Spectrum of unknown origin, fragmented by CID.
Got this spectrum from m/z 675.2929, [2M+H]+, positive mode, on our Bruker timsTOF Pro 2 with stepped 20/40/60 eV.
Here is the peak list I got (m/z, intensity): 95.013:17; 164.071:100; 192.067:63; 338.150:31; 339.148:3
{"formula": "C19H19N3O3", "rdbe": "12", "groups": "amide; nitrile; benzene ring; pyrrolidine; furan", "smiles": "CN(Cc1ccc(C#N)cc1)C(=O)C1CCCN1C(=O)c1ccco1"}
